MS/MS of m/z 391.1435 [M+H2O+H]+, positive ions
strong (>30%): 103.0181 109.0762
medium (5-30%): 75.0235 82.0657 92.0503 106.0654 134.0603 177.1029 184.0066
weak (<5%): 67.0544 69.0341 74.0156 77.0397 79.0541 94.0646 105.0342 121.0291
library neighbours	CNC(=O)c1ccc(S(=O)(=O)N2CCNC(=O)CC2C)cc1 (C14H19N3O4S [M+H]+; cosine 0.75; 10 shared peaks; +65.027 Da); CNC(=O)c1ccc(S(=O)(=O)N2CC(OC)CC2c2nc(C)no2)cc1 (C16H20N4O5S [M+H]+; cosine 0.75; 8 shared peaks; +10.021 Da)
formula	C20H21ClN2O3
fragments	134.0603 C8H8NO+, 106.0654 C7H8N+, 103.0181 C7H3O+
diagnostic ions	105.0342 = benzoyl; 77.0397 = phenyl
smiles	CC(NC(=O)c1ccc(Cl)cc1)C(=O)N1CCC(C)c2cccc(O)c21
instrument	Bruker timsTOF Pro 2
collision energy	60 eV
ccs	195.4
